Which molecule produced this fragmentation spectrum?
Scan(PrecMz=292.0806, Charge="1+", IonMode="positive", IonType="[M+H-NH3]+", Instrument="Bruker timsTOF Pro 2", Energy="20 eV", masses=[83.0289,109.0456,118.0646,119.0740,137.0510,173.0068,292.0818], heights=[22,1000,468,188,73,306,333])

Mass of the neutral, [M+H-NH3]+ basis: 292.0806 + 16.0193 = 308.0999 Da
Accurate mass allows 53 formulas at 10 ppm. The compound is C15H17FN2O2S (+1.3 ppm, 8 rings plus double bonds).
Reading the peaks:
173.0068 C7H6FO2S+, loss of C8H9N
118.0646 C8H8N+, loss of C7H7FO2S
109.0456 C7H6F+, loss of C8H9NO2S; fluorobenzyl
Which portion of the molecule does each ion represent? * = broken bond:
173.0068 *S(=O)(=O)c1cccc(F)c1C
118.0646 *CC(N)c1ccccc1
109.0456 *c1cccc(F)c1C
Our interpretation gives N-(2-amino-2-phenylethyl)-3-fluoro-2-methylbenzene-1-sulfonamide (C15H17FN2O2S): Cc1c(F)cccc1S(=O)(=O)NCC(N)c1ccccc1
